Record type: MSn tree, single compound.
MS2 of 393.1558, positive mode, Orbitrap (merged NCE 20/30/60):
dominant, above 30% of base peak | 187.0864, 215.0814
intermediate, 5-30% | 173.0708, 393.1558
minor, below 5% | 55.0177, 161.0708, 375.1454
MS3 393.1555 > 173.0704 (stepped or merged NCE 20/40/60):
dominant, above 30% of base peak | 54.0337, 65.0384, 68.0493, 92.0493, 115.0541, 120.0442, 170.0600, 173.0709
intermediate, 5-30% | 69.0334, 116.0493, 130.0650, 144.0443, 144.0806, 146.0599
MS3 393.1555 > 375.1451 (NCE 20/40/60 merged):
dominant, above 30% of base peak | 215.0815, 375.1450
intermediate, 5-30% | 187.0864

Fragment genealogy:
C21H21N4O4+ -(C11H12N2O3)-> C10H9N2O+
C21H21N4O4+ -(H2O)-> C21H19N4O3+
ADDUCT	[M+H]+
FORMULA	C21H20N4O4
SMILES	CN1C(=O)COc2cc(NC(=O)CCCc3nc(=O)c4ccccc4[nH]3)ccc21
